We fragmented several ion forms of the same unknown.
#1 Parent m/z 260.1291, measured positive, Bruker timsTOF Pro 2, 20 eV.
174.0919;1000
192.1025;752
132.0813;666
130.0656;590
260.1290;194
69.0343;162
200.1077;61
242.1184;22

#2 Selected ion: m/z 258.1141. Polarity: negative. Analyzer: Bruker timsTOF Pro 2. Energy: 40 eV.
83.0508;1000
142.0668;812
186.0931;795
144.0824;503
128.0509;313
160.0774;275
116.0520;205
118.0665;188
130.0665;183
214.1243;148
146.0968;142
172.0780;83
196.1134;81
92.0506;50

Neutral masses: 259.1218 from 260.1291 as [M+H]+; 259.1214 from 258.1141 as [M-H]-.
FORMULA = C15H17NO3
FRAGMENTS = from the [M-H]- precursor, 186.0931 C12H12NO-, 144.0824 C10H10N-, 142.0668 C10H8N-, 128.0509 C9H6N-, 83.0508 C5H7O-
SMILES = O=C(O)CC1CCN(C(=O)C2CC2)c2ccccc21
